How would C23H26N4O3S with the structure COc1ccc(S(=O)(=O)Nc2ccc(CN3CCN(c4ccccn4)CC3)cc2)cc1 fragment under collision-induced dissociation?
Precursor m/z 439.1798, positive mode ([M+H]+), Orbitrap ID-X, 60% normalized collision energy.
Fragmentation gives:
strong (>30%): 171.0110 [C7H7O3S+] 135.0550 123.0437 121.0757 [C7H9N2+]
medium (5-30%): 125.0594 164.1182 [C9H14N3+] 77.0382 [C6H5+] 95.0488 [C6H7O+]
